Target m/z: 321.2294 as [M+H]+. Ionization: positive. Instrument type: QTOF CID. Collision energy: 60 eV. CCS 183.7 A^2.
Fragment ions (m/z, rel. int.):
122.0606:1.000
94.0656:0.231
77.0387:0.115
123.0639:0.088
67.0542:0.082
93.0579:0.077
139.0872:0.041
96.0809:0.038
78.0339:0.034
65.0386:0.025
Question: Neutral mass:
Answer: 320.2212
Question: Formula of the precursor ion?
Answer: C17H29N4O2+
Question: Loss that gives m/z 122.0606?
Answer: C10H21N3O
Question: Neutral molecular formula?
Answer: C17H28N4O2
Question: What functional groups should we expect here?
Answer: amide, tertiary amine, piperidine
Question: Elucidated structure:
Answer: CCCNC(=O)CN1CCC(NC(=O)c2c(C)ccn2C)CC1
